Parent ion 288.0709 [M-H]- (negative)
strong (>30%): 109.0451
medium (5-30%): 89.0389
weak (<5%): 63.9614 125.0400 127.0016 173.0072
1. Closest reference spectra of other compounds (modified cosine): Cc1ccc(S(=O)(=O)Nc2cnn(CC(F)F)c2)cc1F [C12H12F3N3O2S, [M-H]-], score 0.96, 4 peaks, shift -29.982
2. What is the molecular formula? C12H16FNO4S
3. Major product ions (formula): 109.0451 C7H6F-, 89.0389 C7H5-
4. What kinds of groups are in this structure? carboxylic acid, sulfonamide, benzene ring, aryl fluoride
5. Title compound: 2-(N-propyl-4-fluoro-2-methylbenzenesulfonamido)acetic acid
6. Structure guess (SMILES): CCCN(CC(=O)O)S(=O)(=O)c1ccc(F)cc1C
7. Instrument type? Bruker timsTOF Pro 2
8. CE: 60 eV
9. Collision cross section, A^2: 172.8
